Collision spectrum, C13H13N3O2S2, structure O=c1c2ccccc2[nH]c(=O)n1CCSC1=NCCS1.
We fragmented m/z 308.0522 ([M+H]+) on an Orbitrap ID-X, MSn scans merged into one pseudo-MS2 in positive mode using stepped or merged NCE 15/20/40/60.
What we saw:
63.0228 (0.12)
64.0180 (0.08)
81.0334 (0.03)
90.0337 (0.67)
118.0286 (0.02)
145.0395 (0.03)
146.0234 (0.99)
189.0657 (1.00)
308.0520 (0.05)
